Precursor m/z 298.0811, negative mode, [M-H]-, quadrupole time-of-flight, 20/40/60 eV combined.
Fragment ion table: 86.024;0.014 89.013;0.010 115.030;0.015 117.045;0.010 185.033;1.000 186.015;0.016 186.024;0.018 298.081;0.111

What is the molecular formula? C13H12F3N3O2
Molecular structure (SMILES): N#Cc1ccc(N2CCOC(C(N)=O)C2)cc1C(F)(F)F
